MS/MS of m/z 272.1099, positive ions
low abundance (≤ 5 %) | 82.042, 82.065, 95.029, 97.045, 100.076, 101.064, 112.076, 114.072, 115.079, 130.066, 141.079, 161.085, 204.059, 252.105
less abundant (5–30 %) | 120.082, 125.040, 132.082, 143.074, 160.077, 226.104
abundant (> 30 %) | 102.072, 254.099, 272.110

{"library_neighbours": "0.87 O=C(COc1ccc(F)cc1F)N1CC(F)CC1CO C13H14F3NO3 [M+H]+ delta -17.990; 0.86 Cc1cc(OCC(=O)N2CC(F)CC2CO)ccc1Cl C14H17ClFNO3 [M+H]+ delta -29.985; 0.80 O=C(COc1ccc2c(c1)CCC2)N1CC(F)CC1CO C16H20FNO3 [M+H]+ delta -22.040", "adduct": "[M+H]+", "formula": "C13H15F2NO3", "neutral_losses": "H2O (water) to 254.099", "groups": "amide; alcohol; benzene ring; pyrrolidine; aryl fluoride", "smiles": "OCC1CC(F)CN1C(=O)COc1cccc(F)c1", "instrument": "Bruker timsTOF Pro 2", "collision_energy": "20 eV", "ccs": "159.2"}
